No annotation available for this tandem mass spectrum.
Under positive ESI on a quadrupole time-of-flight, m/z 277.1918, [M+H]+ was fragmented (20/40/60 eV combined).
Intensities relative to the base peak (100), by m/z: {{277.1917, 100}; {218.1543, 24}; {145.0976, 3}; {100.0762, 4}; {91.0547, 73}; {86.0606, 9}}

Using [M+H]+, the arithmetic 277.1918 - 1.0073 gives 276.1845 Da for M.
We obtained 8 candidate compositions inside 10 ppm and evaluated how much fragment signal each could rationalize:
C13H25FN2O3 -1.4 ppm, 15%
C16H24N2O2 +2.7 ppm, 100%
C11H25ClN6 +5.8 ppm, 21%
C9H21FN8O +8.3 ppm, 33%
C16H24N2O2 is favoured by the fragmentation data (+2.7 ppm; RDBE 6).
Diagnostic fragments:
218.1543 C14H20NO+, loss of C2H5NO
145.0976 C6H13N2O2+, loss of C10H12
100.0762 C5H10NO+, loss of C11H15NO; methylene-morpholinium
91.0547 C7H7+, loss of C9H18N2O2; benzyl/tropylium
86.0606 C4H8NO+, loss of C12H17NO
Suggested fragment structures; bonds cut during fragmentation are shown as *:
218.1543 *C1CN(CCCCc2ccccc2)CCO1
145.0976 *N1CCOC(C(=O)NC)C1
100.0762 *CN1CCOC(*)C1
91.0547 *Cc1ccccc1
These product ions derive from CNC(=O)C1CN(CCCCc2ccccc2)CCO1, molecular formula C16H24N2O2.
